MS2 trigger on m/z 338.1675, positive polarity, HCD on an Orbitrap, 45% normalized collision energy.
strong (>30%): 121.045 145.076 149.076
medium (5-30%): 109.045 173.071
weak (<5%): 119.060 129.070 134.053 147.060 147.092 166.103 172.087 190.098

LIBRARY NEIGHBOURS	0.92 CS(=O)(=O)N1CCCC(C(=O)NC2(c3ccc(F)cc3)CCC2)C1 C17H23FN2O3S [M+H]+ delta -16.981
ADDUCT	[M+H]+
NEUTRAL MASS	337.1590
CANDIDATE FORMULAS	C12H27N5O2S2 (-1.2 ppm), C19H25ClFNO (-1.9 ppm), C14H22F3N3O3 (-3.3 ppm), C20H20FN3O (+3.5 ppm); 21 CHNOPSFCl formulas within 5 ppm
FORMULA	C20H20FN3O
FRAGMENTS	173.071 C10H9N2O+, 149.076 C10H10F+, 145.076 C9H9N2+, 121.045 C8H6F+, 109.045 C7H6F+
SMILES	C(NC(=O)Cc1cnc2c(C)cccn12)C1(c2ccc(F)cc2)CC1
